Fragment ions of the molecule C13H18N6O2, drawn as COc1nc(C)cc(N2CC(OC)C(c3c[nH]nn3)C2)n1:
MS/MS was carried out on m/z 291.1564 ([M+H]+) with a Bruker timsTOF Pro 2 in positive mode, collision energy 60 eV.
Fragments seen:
m/z 80.050 26 / 81.045 46 / 82.029 40 / 92.050 19 / 96.068 26 / 109.040 36 / 110.071 18 / 123.055 100 / 138.066 33 / 150.067 26 / 152.083 29 / 164.082 35.
CCS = 167.5
